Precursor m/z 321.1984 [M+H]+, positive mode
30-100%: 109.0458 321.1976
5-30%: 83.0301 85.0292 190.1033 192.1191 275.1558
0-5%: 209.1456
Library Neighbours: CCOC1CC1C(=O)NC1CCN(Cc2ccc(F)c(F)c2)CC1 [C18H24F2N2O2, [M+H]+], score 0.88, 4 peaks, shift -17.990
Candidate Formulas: C15H26F2N2O3 (-0.1 ppm), C19H29O2P (+1.9 ppm), C18H25FN2O2 (+3.5 ppm); 21 CHNOPSFCl formulas within 10 ppm
Formula: C18H25FN2O2
Smiles: CCOC1CC1C(=O)NC1CCN(Cc2ccc(F)cc2)CC1
Instrument: Bruker timsTOF Pro 2
Collision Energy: 20/40/60 eV combined
Ccs: 179.8
